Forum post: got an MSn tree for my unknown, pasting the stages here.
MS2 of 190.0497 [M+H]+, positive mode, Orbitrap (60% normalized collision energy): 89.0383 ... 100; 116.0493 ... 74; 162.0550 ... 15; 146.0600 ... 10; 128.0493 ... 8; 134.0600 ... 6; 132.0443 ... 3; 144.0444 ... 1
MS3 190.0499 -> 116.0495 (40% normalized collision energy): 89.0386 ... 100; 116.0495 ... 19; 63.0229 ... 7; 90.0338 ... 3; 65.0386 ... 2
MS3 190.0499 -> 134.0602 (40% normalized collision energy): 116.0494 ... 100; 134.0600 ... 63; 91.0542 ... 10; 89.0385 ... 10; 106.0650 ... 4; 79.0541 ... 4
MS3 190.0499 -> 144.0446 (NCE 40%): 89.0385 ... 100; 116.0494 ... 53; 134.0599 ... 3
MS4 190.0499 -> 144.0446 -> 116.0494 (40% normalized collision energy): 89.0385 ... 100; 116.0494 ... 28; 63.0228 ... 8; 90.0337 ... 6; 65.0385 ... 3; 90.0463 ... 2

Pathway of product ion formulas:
C10H8NO3+ -(C2H2O3)-> C8H6N+
C10H8NO3+ -(C2O2)-> C8H8NO+
C10H8NO3+ -(CH2O2)-> C9H6NO+ -(CO)-> C8H6N+
FORMULA: C10H7NO3
SMILES: OC(=O)c1ncc2ccccc2c1O
NAME: 4-hydroxyisoquinoline-3-carboxylic acid
